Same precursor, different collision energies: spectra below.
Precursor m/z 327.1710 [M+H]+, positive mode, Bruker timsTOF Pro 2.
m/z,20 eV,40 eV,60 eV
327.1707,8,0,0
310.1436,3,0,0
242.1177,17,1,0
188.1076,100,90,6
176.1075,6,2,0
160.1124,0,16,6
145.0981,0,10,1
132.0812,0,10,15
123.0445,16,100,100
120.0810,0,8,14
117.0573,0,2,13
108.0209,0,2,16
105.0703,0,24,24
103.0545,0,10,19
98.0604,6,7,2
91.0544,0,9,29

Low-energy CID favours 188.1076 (C12H14NO+), whereas high-energy CID favours 123.0445 (C7H7O2+).
Formula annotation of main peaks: 242.1177 C15H16NO2+, 188.1076 C12H14NO+, 160.1124 C11H14N+, 132.0812 C9H10N+, 123.0445 C7H7O2+, 120.0810 C8H10N+, 117.0573 C8H7N+, 108.0209 C6H4O2+. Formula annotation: C19H22N2O3. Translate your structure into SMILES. CCc1occc1C(=O)NCc1ccc(CN2CCCC2=O)cc1.
